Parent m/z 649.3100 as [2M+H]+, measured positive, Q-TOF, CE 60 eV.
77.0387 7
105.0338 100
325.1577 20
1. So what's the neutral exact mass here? 324.1508
2. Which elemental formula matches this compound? C16H24N2O3S
3. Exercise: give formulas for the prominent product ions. 325.1577 C16H25N2O3S+; 105.0338 C7H5O+; 77.0387 C6H5+
4. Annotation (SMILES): CCCS(=O)(=O)NCC1CCN(C(=O)c2ccccc2)CC1
5. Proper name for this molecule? N-[(1-benzoylpiperidin-4-yl)methyl]propane-1-sulfonamide
